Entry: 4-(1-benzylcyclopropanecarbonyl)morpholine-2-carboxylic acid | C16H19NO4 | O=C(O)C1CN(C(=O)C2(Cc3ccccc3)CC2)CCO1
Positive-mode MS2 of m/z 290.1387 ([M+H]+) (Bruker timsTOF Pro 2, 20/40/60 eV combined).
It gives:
Strong (> 30 %): [91.0548 [C7H7+], 131.0866 [C10H11+], 159.0813 [C11H11O+]]
Medium (5–30 %): [86.0603 [C4H8NO+], 103.0548 [C8H7+], 115.0550 [C9H7+], 116.0624 [C9H8+], 117.0705 [C9H9+], 129.0705 [C10H9+], 130.0509 [C5H8NO3+], 290.1386 [C16H20NO4+]]
Weak (≤ 5 %): [128.0628 [C10H8+], 158.0451 [C6H8NO4+], 220.0979 [C12H14NO3+], 244.1343 [C15H18NO2+]]
Collision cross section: 160.4
